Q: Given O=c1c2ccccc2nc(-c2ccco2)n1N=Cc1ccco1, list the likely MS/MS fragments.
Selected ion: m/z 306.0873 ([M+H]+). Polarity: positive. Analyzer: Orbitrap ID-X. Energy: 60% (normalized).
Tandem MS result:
82.0284 81
92.0491 39
94.0284 93 C5H4NO+
95.0124 35
95.0488 21
120.0441 34
130.0648 45
145.0394 102 C8H5N2O+
157.0757 51
158.0598 42
167.0602 25 C11H7N2+
170.0598 134
184.0630 96 C11H8N2O+
185.0708 521 C11H9N2O+
195.0551 81 C12H7N2O+
213.0657 999 C12H9N2O2+
